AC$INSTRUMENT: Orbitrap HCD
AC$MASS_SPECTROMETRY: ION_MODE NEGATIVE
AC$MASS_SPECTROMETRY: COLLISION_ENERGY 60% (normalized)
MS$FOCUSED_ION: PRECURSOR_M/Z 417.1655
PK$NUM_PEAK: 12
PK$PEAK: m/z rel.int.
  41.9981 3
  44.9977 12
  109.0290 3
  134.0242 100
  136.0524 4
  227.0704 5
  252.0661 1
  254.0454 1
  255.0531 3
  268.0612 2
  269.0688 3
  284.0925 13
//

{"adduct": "[M+HCOO]-", "neutral_mass": "372.1685", "precursor_ion": "C21H25N2O7-", "fragments": "284.0925 C16H14NO4-; 269.0688 C15H11NO4-; 136.0524 C8H8O2-; 134.0242 C7H4NO2-; 41.9981 CNO-", "diagnostic_ions": "41.9981 = cyanate", "formula": "C20H24N2O5", "groups": "amide, methoxy, benzene ring", "smiles": "COc1cc(C(=O)Nc2cccc(OCC(=O)N(C)C)c2)cc(OC)c1C"}
